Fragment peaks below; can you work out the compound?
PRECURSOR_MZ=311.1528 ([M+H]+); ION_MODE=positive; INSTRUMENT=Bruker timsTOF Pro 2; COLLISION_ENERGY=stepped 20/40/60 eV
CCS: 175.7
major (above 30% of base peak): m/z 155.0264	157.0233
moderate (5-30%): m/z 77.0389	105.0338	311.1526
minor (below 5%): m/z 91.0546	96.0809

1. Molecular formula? C16H23ClN2O2
2. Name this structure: N-({1-[(3-chloro-4-methoxyphenyl)methyl]piperidin-3-yl}methyl)acetamide
3. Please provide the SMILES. COc1ccc(CN2CCCC(CNC(C)=O)C2)cc1Cl
